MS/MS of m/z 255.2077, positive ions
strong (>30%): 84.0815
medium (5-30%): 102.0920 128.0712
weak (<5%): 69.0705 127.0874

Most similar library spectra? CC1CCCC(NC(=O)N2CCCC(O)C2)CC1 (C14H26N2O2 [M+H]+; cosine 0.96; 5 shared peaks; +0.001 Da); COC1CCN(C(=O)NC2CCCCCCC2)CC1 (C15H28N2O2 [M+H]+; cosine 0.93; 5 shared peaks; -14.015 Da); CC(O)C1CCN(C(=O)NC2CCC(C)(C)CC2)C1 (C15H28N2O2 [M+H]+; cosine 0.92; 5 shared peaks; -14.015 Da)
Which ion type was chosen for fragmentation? [M+H]+
Give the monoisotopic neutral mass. 254.1994
Possible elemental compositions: C14H26N2O2 (+3.9 ppm), C7H23FN8O (+10.0 ppm)
Determine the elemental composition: C14H26N2O2
Identify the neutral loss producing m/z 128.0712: C8H17N
Annotation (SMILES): CC(C)(C)C1CC(NC(=O)N2CCC(O)CC2)C1
Instrument: Bruker timsTOF Pro 2
CE: 40 eV
